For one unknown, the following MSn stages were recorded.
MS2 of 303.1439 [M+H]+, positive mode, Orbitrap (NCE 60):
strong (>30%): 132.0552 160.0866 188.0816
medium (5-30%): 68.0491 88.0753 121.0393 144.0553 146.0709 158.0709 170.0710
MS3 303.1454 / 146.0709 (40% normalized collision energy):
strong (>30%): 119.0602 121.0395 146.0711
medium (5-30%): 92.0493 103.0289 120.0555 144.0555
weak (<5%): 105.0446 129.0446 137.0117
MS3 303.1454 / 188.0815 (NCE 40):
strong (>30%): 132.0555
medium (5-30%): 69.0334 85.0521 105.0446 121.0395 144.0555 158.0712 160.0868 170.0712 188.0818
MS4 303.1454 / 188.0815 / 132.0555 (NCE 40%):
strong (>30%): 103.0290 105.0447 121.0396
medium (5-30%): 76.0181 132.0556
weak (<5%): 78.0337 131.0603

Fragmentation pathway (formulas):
C15H19N4O3+, minus C7H11NO3 gives C8H8N3+
C15H19N4O3+, minus C5H9NO2 gives C10H10N3O+, minus C3H4O gives C7H6N3+
Proposed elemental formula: C15H18N4O3. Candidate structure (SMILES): N#Cc1ccnc(N2CCOC(C(=O)N3CCOCC3)C2)c1.
